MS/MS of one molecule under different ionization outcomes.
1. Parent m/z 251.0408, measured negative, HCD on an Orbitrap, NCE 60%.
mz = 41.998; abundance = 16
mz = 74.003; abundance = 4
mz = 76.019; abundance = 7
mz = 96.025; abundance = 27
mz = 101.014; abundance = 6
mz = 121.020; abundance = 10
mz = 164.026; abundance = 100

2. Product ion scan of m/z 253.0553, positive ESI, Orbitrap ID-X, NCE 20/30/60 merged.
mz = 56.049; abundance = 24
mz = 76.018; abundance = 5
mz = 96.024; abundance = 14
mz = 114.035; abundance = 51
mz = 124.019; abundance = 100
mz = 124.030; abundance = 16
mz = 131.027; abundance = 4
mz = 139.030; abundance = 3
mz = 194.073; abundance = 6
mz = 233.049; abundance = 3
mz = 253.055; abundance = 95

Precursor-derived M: 252.0481 from 251.0408 as [M-H]-; 252.0480 from 253.0553 as [M+H]+.
1. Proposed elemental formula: C10H9FN4OS
2. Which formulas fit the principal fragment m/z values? from the [M-H]- precursor, 121.020 C6H2FN2-; 101.014 C6HN2-; 96.025 C5H3FN-; 76.019 C5H2N-; 41.998 CNO-
3. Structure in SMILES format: CCc1nnc(NC(=O)c2ccc(F)nc2)s1
